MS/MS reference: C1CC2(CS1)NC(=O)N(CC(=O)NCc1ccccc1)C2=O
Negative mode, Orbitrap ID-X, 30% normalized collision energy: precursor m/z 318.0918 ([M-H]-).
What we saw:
272.1033 100
318.0911 47
275.0852 23
185.0383 18
189.0661 17
85.0112 13
41.9981 12
139.0507 5
171.0225 5
168.0117 5
161.0712 4
290.0590 3
